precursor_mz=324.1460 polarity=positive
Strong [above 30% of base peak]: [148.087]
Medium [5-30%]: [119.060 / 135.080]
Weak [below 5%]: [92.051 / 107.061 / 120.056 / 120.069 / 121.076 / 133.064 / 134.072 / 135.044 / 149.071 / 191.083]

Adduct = [M+H]+
Formula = C17H17N5O2
Precursor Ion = C17H18N5O2+
Fragments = 148.087 C8H10N3+, 134.072 C7H8N3+, 121.076 C7H9N2+, 119.060 C7H7N2+
Name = 2-(4-methoxyphenyl)-5-({5H,6H,7H,8H-pyrido[3,4-d]pyrimidin-7-yl}methyl)-1,3,4-oxadiazole
Smiles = COc1ccc(-c2nnc(CN3CCc4cncnc4C3)o2)cc1
Instrument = Bruker timsTOF Pro 2
Collision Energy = 40 eV
Ccs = 181.5
